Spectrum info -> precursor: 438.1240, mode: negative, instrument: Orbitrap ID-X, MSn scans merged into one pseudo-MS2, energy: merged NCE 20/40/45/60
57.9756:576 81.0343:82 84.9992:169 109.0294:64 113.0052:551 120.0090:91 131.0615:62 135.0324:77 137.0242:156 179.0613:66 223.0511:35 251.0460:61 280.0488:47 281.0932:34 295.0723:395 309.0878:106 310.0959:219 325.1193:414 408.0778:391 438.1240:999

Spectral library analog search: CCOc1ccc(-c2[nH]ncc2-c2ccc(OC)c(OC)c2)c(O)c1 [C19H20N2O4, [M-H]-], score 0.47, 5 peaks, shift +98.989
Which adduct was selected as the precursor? [M-H]-
Formula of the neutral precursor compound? C21H21N5O4S
Predicted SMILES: COc1cc(C(=O)Nc2ccc(-c3nn4c(C)nnc4s3)cc2C)cc(OC)c1OC
What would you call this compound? 3,4,5-trimethoxy-N-[2-methyl-4-(3-methyl[1,2,4]triazolo[3,4-b][1,3,4]thiadiazol-6-yl)phenyl]benzamide
